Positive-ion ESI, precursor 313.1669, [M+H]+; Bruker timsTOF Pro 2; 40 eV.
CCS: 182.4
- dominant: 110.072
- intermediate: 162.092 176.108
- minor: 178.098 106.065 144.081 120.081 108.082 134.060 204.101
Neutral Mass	312.1586
Precursor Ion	C17H21N4O2+
Fragments	178.098 C9H12N3O+; 176.108 C11H14NO+; 162.092 C10H12NO+; 144.081 C10H10N+; 120.081 C8H10N+; 110.072 C5H8N3+; 108.082 C7H10N+; 106.065 C7H8N+
Formula	C17H20N4O2
Rdbe	10
Groups	amide; lactam; benzene ring; pyrazole
Smiles	Cc1ccc(NC(=O)C2CCC(=O)N(c3cnn(C)c3)C2)cc1
Name	1-(1-methyl-1H-pyrazol-4-yl)-N-(4-methylphenyl)-6-oxopiperidine-3-carboxamide
